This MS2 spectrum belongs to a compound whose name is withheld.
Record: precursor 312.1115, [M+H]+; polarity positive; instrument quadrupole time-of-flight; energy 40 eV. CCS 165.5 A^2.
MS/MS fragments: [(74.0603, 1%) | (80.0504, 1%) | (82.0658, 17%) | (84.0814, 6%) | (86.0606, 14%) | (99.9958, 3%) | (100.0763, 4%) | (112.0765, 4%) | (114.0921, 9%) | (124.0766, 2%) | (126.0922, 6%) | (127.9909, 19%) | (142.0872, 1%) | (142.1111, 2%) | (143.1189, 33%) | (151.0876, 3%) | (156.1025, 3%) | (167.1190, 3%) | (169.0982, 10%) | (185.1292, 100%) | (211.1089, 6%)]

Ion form [M+H]+; neutral M computed as 312.1115 - 1.0073 = 311.1042.
Of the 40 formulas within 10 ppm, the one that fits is C14H18ClN3O3 (+1.8 ppm, RDBE 7).
Product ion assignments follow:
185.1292 C9H17N2O2+, loss of C5H2ClNO
169.0982 C8H13N2O2+, loss of C6H6ClNO
143.1189 C7H15N2O+, loss of C7H4ClNO2
127.9909 C5H3ClNO+, loss of C9H16N2O2
114.0921 C6H12NO+, loss of C8H7ClN2O2
86.0606 C4H8NO+, loss of C10H11ClN2O2
82.0658 C5H8N+, loss of C9H11ClN2O3
Answer: C14H18ClN3O3, CC(=O)N1CCOC2CCN(C(=O)c3cc(Cl)c[nH]3)CC21
